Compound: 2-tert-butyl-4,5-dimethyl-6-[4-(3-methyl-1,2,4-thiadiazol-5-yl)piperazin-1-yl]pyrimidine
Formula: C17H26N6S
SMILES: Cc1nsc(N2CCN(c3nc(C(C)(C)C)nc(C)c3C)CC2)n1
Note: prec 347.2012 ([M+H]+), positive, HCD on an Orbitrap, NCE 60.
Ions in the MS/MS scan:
347.2012: 18, 274.2031: 43, 232.1811: 7, 206.1653: 100, 191.1418: 36, 190.1339: 12, 176.1183: 16, 168.0590: 41,
163.1102: 8, 147.0914: 8, 142.0433: 13, 127.0323: 42, 123.0916: 6, 101.0166: 7, 100.0214: 12, 82.0650: 8
